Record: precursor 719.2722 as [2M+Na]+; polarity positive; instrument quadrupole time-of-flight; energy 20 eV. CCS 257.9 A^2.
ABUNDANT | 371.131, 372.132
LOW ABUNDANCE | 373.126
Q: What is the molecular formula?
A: C17H21FN4OS
